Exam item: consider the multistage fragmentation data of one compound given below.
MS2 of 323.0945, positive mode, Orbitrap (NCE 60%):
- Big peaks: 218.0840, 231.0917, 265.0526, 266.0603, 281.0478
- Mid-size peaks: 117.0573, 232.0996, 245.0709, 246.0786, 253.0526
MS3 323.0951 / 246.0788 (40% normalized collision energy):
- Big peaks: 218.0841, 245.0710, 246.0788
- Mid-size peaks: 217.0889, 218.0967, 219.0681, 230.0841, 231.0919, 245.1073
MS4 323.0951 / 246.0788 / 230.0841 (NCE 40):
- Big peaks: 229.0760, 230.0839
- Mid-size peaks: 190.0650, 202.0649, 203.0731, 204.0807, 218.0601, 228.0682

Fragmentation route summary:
C19H16ClN2O+, minus C3H6Cl gives C16H10N2O+, minus O gives C16H10N2+
Selected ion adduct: [M+H-H2O]+. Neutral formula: C19H17ClN2O2. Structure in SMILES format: CCCN1C(=O)C(O)(c2c[nH]c3ccccc23)c2cc(Cl)ccc21.
